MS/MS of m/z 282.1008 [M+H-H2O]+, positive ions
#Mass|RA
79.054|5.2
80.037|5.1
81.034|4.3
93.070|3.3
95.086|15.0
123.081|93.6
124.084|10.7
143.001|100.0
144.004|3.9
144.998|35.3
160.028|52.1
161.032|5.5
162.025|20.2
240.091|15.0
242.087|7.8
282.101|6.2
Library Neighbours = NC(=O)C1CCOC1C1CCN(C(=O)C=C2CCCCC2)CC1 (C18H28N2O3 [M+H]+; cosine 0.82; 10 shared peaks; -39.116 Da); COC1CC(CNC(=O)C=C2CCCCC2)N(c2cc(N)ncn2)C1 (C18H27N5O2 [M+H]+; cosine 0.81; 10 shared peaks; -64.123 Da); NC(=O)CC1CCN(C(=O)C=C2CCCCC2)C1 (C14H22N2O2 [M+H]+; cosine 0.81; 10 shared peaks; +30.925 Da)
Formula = C13H18ClN3O3
Smiles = Cn1cc(Cl)c(C(=O)NC2(CC(=O)O)CCCCC2)n1
Name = 2-[1-(4-chloro-1-methyl-1H-pyrazole-3-amido)cyclohexyl]acetic acid
Instrument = Bruker timsTOF Pro 2
Collision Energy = stepped 20/40/60 eV
Ccs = 162.0
